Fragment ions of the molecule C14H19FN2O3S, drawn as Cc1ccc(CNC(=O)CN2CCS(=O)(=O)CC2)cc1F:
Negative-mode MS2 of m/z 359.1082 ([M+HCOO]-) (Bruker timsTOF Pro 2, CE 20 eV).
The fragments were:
{"msms": [[195.094,0.16],[207.094,0.02],[221.110,0.10],[249.141,0.13],[313.103,1.00]]}
CCS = 181.0
